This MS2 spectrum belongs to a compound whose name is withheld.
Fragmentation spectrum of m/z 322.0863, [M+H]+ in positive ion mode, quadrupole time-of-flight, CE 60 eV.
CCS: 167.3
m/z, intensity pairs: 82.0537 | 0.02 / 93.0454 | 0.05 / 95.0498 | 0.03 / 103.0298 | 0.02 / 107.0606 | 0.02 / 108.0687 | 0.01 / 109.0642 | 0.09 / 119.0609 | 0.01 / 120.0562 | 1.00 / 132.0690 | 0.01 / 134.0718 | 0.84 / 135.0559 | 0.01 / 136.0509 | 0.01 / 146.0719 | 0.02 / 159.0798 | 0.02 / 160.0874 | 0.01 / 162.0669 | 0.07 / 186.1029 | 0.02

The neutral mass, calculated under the [M+H]+ assumption, is 322.0863 - 1.0073 = 321.0790 Da.
Accurate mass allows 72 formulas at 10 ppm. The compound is C14H15N3O4S (+2.2 ppm, 9 rings plus double bonds).
Which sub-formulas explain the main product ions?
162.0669 C8H8N3O+, loss of C6H8O3S
134.0718 C7H8N3+, loss of C7H8O4S
120.0562 C6H6N3+, loss of C8H10O4S
93.0454 C5H5N2+, loss of C9H11NO4S
The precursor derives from 5-[(2,5-dimethylfuran-3-yl)sulfonyl]-1H,2H,3H,4H,5H-pyrido[2,3-b][1,4]diazepin-2-one (C14H15N3O4S), SMILES Cc1cc(S(=O)(=O)N2CCC(=O)Nc3cccnc32)c(C)o1.
